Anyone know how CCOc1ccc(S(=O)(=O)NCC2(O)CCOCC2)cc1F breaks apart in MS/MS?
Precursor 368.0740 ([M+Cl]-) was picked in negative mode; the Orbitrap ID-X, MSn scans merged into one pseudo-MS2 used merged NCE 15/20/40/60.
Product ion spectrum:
strong (>30%): 125.0282 188.9898 [C6H4FNO3S-] 218.0289 [C8H9FNO3S-] 332.0972 [C14H19FNO5S-]
medium (5-30%): 110.0174 111.0251 [C6H4FO-] 126.0122 173.9790 201.9976 [C7H5FNO3S-] 203.0180 [C8H8FO3S-]
weak (<5%): 77.9654 [NO2S-] 138.0359 139.0565 [C8H8FO-]
